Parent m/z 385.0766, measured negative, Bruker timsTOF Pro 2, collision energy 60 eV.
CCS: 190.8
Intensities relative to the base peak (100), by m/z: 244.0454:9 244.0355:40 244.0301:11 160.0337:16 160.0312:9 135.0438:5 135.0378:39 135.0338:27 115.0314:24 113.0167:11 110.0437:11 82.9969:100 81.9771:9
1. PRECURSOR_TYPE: [M-H]-
2. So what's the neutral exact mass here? 386.0849
3. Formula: C18H15FN4O3S
4. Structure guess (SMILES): O=C(O)C1CCCN1C(=O)c1nc(-c2cccs2)n(-c2cccc(F)c2)n1
